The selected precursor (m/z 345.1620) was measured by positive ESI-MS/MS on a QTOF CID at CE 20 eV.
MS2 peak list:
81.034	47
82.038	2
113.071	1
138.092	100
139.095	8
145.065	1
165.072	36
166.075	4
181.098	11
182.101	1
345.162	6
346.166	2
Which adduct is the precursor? [M+H]+. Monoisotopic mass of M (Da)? 344.1536. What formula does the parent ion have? C19H22FN2O3+. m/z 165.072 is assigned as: C10H10FO+. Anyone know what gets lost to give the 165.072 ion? C9H12N2O2. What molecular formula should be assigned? C19H21FN2O3. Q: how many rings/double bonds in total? 10. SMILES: O=C(NC1CCCOc2c(F)cccc21)N(Cc1ccoc1)C1CC1. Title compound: 3-cyclopropyl-1-(9-fluoro-2,3,4,5-tetrahydro-1-benzoxepin-5-yl)-3-[(furan-3-yl)methyl]urea.
